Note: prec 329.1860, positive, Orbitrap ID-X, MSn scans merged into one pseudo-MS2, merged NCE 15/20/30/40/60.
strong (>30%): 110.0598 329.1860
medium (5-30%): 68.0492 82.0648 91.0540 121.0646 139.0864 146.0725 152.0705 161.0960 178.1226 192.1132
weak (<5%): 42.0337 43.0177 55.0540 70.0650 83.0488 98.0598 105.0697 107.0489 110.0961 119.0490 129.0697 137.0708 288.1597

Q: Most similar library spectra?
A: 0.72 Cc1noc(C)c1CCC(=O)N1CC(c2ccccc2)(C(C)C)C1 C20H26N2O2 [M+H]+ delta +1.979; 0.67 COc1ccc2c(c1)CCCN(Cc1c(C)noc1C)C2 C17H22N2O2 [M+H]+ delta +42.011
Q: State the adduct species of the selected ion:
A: [M+H]+
Q: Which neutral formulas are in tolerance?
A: C19H24N2O3 (+0.1 ppm), C17H26F2N2S (+0.8 ppm), C11H26ClFN6O2 (-0.8 ppm); 19 CHNOPSFCl formulas within 5 ppm
Q: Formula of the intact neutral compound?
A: C19H24N2O3
Q: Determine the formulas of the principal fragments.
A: 178.1226 C11H16NO+, 161.0960 C11H13O+, 110.0598 C6H8NO+, 91.0540 C7H7+, 68.0492 C4H6N+
Q: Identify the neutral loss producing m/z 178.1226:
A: C8H9NO2
Q: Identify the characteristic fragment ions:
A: 91.0540 = benzyl/tropylium
Q: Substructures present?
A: amide, methoxy, benzene ring, pyrrolidine
Q: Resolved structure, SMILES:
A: COc1ccc(C2CCN(C(=O)CCc3c(C)noc3C)C2)cc1
